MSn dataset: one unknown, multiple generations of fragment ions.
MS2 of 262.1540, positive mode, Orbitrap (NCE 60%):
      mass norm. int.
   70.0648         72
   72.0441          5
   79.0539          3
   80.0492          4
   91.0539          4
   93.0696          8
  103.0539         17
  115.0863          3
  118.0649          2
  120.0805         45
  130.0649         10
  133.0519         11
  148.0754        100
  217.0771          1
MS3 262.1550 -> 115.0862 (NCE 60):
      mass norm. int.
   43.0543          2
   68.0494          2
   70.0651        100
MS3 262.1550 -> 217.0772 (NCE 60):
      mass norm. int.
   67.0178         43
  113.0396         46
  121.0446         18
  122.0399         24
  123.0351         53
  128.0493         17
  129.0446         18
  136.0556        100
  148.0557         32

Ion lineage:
C14H20N3O2+ -(C9H9NO)-> C5H11N2O+
How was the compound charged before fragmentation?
[M+H]+
Which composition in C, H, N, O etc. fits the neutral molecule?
C14H19N3O2
SMILES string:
O=C(NC1CCCc2[nH]c(=O)ccc21)C1CCCN1
